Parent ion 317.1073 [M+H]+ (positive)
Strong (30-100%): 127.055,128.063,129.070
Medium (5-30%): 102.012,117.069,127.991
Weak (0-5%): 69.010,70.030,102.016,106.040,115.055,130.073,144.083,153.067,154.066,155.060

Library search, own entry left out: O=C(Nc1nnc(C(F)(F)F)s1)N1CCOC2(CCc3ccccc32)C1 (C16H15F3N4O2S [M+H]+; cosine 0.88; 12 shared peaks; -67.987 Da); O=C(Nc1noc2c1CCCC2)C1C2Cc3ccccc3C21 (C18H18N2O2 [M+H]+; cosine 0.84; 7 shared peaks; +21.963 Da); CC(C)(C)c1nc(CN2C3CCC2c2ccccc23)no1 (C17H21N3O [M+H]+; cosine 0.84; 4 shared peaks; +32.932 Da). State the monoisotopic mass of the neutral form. 316.0994. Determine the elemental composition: C15H16N4O2S. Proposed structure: O=C(Nc1nncs1)N1CCOC2(CCc3ccccc32)C1. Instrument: Bruker timsTOF Pro 2. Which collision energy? 60 eV. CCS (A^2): 170.2.
